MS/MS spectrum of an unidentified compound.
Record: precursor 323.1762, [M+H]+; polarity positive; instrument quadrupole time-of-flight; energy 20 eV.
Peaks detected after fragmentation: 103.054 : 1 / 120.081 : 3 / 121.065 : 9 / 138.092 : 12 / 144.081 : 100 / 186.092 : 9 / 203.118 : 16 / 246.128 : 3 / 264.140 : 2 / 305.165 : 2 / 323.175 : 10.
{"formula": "C20H22N2O2", "smiles": "Cn1cc(CCC(=O)NC(CO)c2ccccc2)c2ccccc21", "name": "N-(2-hydroxy-1-phenylethyl)-3-(1-methyl-1H-indol-3-yl)propanamide"}
